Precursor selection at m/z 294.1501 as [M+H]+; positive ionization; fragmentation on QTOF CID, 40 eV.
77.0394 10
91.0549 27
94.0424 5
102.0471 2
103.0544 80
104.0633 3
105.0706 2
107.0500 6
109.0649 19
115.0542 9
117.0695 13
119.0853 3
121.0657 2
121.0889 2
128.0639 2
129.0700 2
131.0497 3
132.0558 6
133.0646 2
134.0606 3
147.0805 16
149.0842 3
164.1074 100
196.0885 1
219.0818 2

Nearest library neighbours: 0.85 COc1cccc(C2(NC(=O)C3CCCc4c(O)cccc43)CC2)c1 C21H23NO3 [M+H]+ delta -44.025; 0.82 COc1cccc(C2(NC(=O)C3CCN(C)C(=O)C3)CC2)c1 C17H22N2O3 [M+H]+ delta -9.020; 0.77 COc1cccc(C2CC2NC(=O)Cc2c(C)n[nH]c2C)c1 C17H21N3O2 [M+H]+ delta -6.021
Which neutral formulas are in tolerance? C11H21ClFN5O (+3.3 ppm), C19H19NO2 (+4.2 ppm), C14H17F2N5 (-8.1 ppm); 19 CHNOPSFCl formulas within 10 ppm
Best-fit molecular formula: C19H19NO2
For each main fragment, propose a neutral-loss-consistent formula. 164.1074 C10H14NO+; 147.0805 C10H11O+; 109.0649 C7H9O+; 103.0544 C8H7+; 91.0549 C7H7+
What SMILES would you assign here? COc1ccc(C2(NC(=O)C3Cc4ccccc43)CC2)cc1
Chemical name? N-[1-(4-methoxyphenyl)cyclopropyl]bicyclo[4.2.0]octa-1,3,5-triene-7-carboxamide
